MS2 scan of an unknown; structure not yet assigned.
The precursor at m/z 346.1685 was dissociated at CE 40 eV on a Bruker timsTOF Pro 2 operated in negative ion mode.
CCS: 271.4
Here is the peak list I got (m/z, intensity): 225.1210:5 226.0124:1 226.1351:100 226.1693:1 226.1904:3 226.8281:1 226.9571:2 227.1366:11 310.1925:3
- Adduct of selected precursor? [M+Cl]-
- What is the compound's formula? C19H25N3O
- Give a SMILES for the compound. CC(C)CC(=O)N1CCCC(c2nc(-c3ccccc3)c[nH]2)C1
